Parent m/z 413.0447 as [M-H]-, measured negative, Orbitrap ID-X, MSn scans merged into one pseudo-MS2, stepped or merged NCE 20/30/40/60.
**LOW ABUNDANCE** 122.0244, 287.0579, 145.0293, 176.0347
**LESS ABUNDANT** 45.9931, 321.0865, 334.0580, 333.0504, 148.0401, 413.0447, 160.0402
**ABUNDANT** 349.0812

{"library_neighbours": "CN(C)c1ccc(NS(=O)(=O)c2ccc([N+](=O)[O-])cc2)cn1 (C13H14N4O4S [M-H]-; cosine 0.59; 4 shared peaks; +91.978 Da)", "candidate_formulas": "C21H11N4O4P (+0.4 ppm), C19H14N2O7S (-0.5 ppm), C14H13Cl2FN8O2 (-0.7 ppm), C27H10O5 (-2.0 ppm), C13H19ClN2O9S (+4.8 ppm); 149 CHNOPSFCl formulas within 5 ppm", "formula": "C19H14N2O7S", "smiles": "O=C1C(=Cc2ccc([N+](=O)[O-])cc2)CS(=O)(=O)CC1=Cc1ccc([N+](=O)[O-])cc1"}
